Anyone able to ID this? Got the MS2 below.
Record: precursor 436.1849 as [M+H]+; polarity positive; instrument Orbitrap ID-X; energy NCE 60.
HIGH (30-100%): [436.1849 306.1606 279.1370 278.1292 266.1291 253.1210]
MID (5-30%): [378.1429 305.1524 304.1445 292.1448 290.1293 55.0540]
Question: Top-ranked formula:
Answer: C22H24F3N3O3
Question: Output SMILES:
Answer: Cc1cc(-c2ccc3nc(C4CCOCC4)n(CCOC(F)(F)F)c3c2)cn(C)c1=O
